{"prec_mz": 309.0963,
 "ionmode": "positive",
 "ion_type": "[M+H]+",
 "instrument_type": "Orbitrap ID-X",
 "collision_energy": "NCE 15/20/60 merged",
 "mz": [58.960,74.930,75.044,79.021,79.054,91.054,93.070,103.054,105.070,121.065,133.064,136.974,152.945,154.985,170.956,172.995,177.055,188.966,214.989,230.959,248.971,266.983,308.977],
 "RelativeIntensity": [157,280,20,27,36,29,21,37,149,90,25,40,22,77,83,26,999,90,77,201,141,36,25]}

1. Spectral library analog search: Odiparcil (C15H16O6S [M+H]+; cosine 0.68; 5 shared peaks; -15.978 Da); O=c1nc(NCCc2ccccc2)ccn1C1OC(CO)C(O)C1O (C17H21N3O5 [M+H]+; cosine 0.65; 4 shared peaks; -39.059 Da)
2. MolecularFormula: C15H16O7
3. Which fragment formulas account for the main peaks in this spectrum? 177.055 C10H9O3+, 103.054 C8H7+
4. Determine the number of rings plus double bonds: 8
5. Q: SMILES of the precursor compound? Cc1cc(=O)oc2cc(OC3OCC(O)C(O)C3O)ccc12
